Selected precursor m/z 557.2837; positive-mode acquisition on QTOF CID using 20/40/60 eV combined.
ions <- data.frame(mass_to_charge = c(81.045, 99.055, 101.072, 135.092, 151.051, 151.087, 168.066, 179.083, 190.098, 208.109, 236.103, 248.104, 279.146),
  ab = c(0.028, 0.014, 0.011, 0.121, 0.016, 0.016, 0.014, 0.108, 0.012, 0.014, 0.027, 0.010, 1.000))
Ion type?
[2M+H]+
Assigned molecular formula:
C13H18N4O3
Suggested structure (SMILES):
CN1CN(C(=O)C2CCCOC2c2cn[nH]c2)CC1=O
